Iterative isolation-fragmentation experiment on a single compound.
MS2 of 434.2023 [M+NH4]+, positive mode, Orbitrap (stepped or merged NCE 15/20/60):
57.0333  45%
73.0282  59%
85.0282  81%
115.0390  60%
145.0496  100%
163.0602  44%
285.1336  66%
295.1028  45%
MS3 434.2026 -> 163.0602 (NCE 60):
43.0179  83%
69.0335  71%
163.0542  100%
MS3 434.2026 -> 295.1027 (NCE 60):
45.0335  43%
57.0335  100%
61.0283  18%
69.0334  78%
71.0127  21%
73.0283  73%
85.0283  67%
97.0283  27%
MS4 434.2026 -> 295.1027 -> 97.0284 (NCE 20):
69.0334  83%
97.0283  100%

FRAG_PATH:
C19H32NO10+ -(C13H21NO5)-> C6H11O5+
C19H32NO10+ -(C8H13NO)-> C11H19O9+ -(C6H14O7)-> C5H5O2+
{"formula": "C19H28O10", "class": "Organic oxygen compounds > Organooxygen compounds > Carbohydrates and carbohydrate conjugates", "smiles": "OCC1OC(OCCc2ccccc2)C(OC2OCC(O)C(O)C2O)C(O)C1O", "name": "Phenethyl 2-O-(beta-D-xylopyranosyl)-beta-D-glucopyranoside"}
